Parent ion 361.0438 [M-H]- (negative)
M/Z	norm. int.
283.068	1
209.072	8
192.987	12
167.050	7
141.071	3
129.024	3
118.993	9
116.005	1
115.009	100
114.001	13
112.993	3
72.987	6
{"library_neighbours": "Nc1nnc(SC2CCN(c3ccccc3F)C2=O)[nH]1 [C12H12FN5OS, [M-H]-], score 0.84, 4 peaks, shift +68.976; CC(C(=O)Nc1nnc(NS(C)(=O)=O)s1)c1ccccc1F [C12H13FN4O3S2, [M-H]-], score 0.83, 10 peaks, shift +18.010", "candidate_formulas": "C15H14N4O3S2 (+1.0 ppm), C11H18F3N2O2PS2 (+3.1 ppm), C11H20ClO9P (-6.3 ppm), C12H15ClF4N2O2S (+8.8 ppm); 161 CHNOPSFCl formulas within 10 ppm", "formula": "C15H14N4O3S2", "fragments": "192.987 C3H5N4O2S2-, 129.024 C3H5N4S-, 115.009 C2H3N4S-", "smiles": "CS(=O)(=O)Nc1nnc(NC(=O)Cc2ccc3ccccc3c2)s1", "instrument": "Bruker timsTOF Pro 2", "collision_energy": "40 eV", "ccs": "189.6"}
